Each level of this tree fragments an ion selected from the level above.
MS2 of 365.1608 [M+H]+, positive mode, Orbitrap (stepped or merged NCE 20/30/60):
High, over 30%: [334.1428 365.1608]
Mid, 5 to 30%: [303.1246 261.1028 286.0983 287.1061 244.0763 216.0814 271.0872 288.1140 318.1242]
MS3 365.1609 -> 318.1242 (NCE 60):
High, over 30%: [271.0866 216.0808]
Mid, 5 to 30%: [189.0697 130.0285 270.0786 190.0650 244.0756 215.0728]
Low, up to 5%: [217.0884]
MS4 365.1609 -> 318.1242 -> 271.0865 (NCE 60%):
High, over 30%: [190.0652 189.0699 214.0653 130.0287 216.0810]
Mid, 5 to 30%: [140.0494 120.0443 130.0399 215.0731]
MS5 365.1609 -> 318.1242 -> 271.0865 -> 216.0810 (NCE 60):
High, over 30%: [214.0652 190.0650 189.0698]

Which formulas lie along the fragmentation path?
C20H21N4O3+ -(CH5NO)-> C19H16N3O2+ -(CH5NO)-> C18H11N2O+ -(C2HNO)-> C16H10N+
Question: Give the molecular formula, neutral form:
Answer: C20H20N4O3
Question: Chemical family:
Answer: Furans / Diphenylfurans
Question: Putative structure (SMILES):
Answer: CON=C(N)c1ccc(-c2ccc(-c3ccc(C(N)=NOC)cc3)o2)cc1
Question: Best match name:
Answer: N-methoxy-4-[5-[4-(N-methoxycarbamimidoyl)phenyl]furan-2-yl]benzenecarboximidamide
